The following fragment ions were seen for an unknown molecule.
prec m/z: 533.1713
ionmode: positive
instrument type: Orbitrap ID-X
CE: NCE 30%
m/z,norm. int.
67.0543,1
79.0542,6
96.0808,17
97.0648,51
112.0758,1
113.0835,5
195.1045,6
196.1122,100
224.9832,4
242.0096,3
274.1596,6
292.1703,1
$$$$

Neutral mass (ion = [M+H]+): 533.1713 - 1.0073 = 532.1640 Da.
280 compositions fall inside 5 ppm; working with C27H27F3N2O4S (-0.6 ppm; RDBE 14).
Which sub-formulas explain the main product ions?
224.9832 C7H4F3O3S+, loss of C20H24N2O
196.1122 C14H14N+, loss of C13H14F3NO4S
113.0835 C6H11NO+, loss of C21H17F3NO3S
97.0648 C6H9O+, loss of C21H19F3N2O3S
96.0808 C6H10N+, loss of C21H18F3NO4S
79.0542 C6H7+, loss of C21H21F3N2O4S
Verdict: SMAP-2, formula C27H27F3N2O4S, SMILES O=S(=O)(NC1CCCC(N2c3ccccc3CCc3ccccc32)C1O)c1ccc(OC(F)(F)F)cc1.
